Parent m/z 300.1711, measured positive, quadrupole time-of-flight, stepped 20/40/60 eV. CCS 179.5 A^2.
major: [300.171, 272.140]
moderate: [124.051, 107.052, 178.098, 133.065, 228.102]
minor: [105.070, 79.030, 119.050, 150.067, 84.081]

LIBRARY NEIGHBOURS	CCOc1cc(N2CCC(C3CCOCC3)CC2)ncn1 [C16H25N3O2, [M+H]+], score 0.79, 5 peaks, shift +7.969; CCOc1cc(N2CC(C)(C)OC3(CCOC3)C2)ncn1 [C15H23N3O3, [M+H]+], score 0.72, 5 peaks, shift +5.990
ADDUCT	[M+H]+
FORMULA	C17H21N3O2
PRECURSOR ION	C17H22N3O2+
FRAGMENTS	272.140 C15H18N3O2+, 178.098 C9H12N3O+, 124.051 C5H6N3O+
DIAGNOSTIC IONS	84.081 = tetrahydropyridinium (piperidine type)
NAME	4-[1-(6-ethoxypyrimidin-4-yl)piperidin-4-yl]phenol
SMILES	C1CN(c2cc(OCC)ncn2)CCC1c1ccc(O)cc1
